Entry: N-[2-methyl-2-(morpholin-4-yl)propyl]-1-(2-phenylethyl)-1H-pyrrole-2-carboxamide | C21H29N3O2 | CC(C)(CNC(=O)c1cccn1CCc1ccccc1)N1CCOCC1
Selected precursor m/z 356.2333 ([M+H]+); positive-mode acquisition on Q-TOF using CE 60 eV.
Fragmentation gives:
79.0546 10
103.0549 23
105.0705 100
131.0496 31
168.0813 27
170.0968 32
180.0818 26
198.0925 12
Collision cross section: 181.1
